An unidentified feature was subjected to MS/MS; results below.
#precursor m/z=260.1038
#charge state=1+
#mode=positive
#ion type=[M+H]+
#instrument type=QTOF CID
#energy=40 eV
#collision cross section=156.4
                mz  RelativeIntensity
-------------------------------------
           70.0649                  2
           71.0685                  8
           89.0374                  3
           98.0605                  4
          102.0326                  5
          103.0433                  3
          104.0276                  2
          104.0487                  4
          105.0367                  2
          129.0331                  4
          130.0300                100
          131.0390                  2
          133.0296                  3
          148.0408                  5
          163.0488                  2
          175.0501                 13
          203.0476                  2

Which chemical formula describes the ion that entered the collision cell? C13H14N3O3+
Write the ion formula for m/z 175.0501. C9H7N2O2+
Name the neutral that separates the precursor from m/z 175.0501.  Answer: C4H7NO
Top-ranked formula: C13H13N3O3
Best-matching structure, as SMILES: O=C(Cn1[nH]c(=O)c2ccccc2c1=O)NC1CC1
